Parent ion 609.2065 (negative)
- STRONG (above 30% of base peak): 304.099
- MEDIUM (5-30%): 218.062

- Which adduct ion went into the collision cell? [2M-H]-
- Neutral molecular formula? C16H16FNO4
- Formula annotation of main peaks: 304.099 C16H15FNO4-, 218.062 C12H9FNO2-
- Best-matching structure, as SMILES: CC(CN(C(=O)c1cc2cc(F)ccc2o1)C1CC1)C(=O)O
- Instrument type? Bruker timsTOF Pro 2
- Energy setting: 20 eV
- CCS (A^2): 231.3
